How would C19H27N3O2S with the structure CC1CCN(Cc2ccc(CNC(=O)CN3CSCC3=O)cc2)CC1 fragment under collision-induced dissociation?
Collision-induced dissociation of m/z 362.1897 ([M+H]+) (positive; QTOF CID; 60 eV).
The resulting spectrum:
strong (>30%): 88.022 [C3H6NS+] 116.017 [C4H6NOS+]
medium (5-30%): 132.082 [C9H10N+] 119.073 [C8H9N+] 91.054 [C7H7+] 105.070 [C8H9+] 118.066 [C8H8N+]
weak (<5%): 115.053 [C9H7+] 117.059 160.076 [C10H10NO+] 146.060 [C9H8NO+] 98.095 [C6H12N+] 86.006 [C3H4NS+] 146.064 92.063 [C7H8+]
Collision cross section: 182.5
